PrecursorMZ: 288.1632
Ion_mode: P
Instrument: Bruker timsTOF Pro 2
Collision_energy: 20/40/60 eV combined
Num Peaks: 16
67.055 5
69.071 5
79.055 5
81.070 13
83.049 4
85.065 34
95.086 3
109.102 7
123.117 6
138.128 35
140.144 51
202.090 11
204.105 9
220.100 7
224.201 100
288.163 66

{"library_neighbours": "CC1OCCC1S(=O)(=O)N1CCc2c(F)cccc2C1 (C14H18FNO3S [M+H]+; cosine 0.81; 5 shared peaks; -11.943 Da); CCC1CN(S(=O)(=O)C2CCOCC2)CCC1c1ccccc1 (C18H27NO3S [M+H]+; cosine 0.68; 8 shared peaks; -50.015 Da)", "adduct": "[M+H]+", "formula": "C14H25NO3S", "fragments": "202.090 C9H16NO2S+; 140.144 C9H18N+; 138.128 C9H16N+; 85.065 C5H9O+; 81.070 C6H9+", "smiles": "CC1CCC2(CCN(S(=O)(=O)C3CCOC3C)C2)C1", "name": "7-methyl-2-[(2-methyloxolan-3-yl)sulfonyl]-2-azaspiro[4.4]nonane"}
